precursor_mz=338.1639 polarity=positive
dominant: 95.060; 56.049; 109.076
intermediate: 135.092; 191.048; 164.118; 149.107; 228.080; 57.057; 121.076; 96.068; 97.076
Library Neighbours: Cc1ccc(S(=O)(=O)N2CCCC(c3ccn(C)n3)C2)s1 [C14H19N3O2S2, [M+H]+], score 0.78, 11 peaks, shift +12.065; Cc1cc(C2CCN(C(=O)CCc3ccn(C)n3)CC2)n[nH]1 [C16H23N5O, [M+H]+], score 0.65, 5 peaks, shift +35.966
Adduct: [M+H]+
Formula: C15H23N5O2S
Precursor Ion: C15H24N5O2S+
Fragments: 164.118 C9H14N3+, 135.092 C8H11N2+, 109.076 C6H9N2+, 95.060 C5H7N2+, 56.049 C3H6N+
Groups: sulfonamide, piperidine, imidazole, pyrazole
Smiles: CCn1cc(S(=O)(=O)N2CCCC(c3ccn(C)n3)C2)nc1C
Instrument: Orbitrap ID-X
Collision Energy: NCE 60
